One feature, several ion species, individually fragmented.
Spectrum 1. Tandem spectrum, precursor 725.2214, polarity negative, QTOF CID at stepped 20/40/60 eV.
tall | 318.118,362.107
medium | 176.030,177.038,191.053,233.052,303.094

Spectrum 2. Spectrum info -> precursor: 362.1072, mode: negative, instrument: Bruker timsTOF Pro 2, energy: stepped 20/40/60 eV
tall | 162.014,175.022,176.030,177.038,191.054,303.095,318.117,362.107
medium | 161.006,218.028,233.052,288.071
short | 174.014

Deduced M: 363.1143 from 725.2214 as [2M-H]-, 363.1145 from 362.1072 as [M-H]-.
Q: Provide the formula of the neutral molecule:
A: C18H21NO5S
Q: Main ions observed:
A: from the [2M-H]- precursor, 362.107 C18H20NO5S-, 318.118 C17H20NO3S-, 177.038 C10H9OS-, 176.030 C10H8OS-
Q: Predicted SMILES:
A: COc1ccc2sc(C(=O)N(CC(=O)O)C3CCOCC3)c(C)c2c1
